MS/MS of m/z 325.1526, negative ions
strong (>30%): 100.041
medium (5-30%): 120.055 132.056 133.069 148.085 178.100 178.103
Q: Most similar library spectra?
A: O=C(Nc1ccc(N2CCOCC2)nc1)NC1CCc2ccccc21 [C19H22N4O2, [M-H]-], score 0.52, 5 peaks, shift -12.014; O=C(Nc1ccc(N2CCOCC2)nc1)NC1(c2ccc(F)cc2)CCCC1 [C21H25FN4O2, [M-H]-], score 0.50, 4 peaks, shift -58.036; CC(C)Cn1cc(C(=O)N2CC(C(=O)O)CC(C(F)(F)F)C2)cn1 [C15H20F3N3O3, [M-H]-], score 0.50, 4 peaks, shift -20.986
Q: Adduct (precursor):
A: [M+HCOO]-
Q: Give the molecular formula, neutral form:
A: C13H20N4O3
Q: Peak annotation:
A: 178.100 C9H12N3O-; 132.056 C7H6N3-; 100.041 C4H6NO2-
Q: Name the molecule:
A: 3-(2-hydroxypropyl)-1-[6-(morpholin-4-yl)pyridin-3-yl]urea
Q: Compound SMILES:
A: CC(O)CNC(=O)Nc1ccc(N2CCOCC2)nc1
Q: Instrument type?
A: Bruker timsTOF Pro 2
Q: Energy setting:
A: stepped 20/40/60 eV
Q: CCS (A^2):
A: 183.9
